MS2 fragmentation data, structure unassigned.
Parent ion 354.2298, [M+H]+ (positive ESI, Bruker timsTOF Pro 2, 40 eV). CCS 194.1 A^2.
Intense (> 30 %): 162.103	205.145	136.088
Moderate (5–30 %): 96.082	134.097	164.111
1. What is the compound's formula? C20H27N5O
2. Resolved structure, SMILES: Cc1cc(C)cc(NC(=O)CN2CCCC(c3nncn3C3CC3)C2)c1
